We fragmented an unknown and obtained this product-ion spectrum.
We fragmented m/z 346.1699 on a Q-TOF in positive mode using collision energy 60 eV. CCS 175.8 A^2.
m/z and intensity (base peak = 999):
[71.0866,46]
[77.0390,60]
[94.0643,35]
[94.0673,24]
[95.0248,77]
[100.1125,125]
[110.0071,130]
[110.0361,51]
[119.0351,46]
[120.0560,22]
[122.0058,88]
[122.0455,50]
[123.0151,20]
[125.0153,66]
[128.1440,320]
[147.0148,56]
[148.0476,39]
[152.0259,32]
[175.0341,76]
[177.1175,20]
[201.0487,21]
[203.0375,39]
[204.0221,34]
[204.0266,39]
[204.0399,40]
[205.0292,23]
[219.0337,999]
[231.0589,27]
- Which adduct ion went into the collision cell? [M+H]+
- Give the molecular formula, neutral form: C17H23N5OS
- Propose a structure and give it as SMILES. CC(C)(C)CN(CCCO)c1ccc2nnc(-c3ccsc3)n2n1
- Name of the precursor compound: 3-[(2,2-dimethylpropyl)[3-(thiophen-3-yl)-[1,2,4]triazolo[4,3-b]pyridazin-6-yl]amino]propan-1-ol
